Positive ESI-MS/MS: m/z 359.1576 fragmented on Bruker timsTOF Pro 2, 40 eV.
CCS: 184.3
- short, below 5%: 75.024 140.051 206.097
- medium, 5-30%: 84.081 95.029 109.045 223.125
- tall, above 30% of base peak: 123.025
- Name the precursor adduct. [M+H]+
- Ion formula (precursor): C20H21F2N2O2+
- Looking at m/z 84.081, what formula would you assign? C5H10N+
- Which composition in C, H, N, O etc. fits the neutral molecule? C20H20F2N2O2
- Degree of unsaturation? 11
- Predicted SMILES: O=C(NC1CCN(C(=O)Cc2cccc(F)c2)CC1)c1ccc(F)cc1
